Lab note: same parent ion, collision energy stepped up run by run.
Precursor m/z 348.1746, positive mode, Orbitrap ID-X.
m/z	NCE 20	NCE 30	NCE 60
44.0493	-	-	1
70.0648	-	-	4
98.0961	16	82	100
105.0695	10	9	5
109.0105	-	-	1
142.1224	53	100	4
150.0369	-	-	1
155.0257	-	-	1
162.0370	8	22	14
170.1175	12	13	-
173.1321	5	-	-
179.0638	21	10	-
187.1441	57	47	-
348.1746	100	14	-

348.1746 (C18H26N3O2S+) dominates at low energy and 98.0961 (C6H12N+) at high energy.
{"adduct": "[M+H]+", "fragments": "187.1441 C9H19N2O2+, 179.0638 C9H11N2S+, 170.1175 C9H16NO2+, 162.0370 C9H8NS+, 142.1224 C8H16NO+, 98.0961 C6H12N+", "formula": "C18H25N3O2S", "smiles": "O=C(CN1CCCCC1CCO)NCCc1nc2ccccc2s1"}
